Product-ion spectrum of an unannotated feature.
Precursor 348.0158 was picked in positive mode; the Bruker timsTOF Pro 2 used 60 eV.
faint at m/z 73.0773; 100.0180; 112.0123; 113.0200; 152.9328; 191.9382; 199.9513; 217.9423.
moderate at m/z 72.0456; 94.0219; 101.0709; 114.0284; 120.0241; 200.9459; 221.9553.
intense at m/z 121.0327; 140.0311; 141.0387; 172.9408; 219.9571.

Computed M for [M+H]+: 348.0158 - 1.0073 = 347.0085
Allowing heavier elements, C12H12BrF2N3O2 fits at +1.2 ppm (RDBE 7).
Assign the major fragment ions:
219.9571 C7H5BrF2N+, loss of C5H8N2O2
141.0387 C7H5F2N+, loss of C5H8BrN2O2
140.0311 C7H4F2N+, loss of C5H9BrN2O2
121.0327 C7H4FN+, loss of C5H9BrFN2O2
120.0241 C7H3FN+, loss of C5H10BrFN2O2
101.0709 C4H9N2O+, loss of C8H4BrF2NO
72.0456 C3H6NO+, loss of C9H7BrF2N2O
Fragment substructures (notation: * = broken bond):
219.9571 *CNc1cc(Br)c(F)cc1F
141.0387 *CNc1cc(*)c(F)cc1F
140.0311 *CNc1cc(*)c(F)cc1F
101.0709 *N1CCNC(=O)C1
Spectrum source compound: O=C1CN(C(=O)CNc2cc(Br)c(F)cc2F)CCN1, C12H12BrF2N3O2.
